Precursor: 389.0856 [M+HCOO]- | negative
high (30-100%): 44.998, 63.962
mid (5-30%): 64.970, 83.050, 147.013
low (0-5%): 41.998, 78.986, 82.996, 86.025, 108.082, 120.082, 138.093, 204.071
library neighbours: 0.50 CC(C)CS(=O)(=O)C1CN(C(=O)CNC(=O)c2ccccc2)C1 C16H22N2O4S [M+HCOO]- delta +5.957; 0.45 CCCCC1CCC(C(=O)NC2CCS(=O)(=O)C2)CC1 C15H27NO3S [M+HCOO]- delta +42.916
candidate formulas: C13H16F4O6 (-2.6 ppm), C14H20N2O4S2 (+2.8 ppm), C12H17N4O6P (-3.4 ppm), C9H13ClF4N8 (-4.0 ppm); 50 CHNOPSFCl formulas within 5 ppm
formula: C14H20N2O4S2
fragments: 147.013 C5H7O3S-; 83.050 C5H7O-; 63.962 O2S-
rdbe: 6
smiles: O=C(NCc1cccs1)N1CCOC2(CCS(=O)(=O)CC2)C1
instrument: Orbitrap ID-X
collision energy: NCE 60%
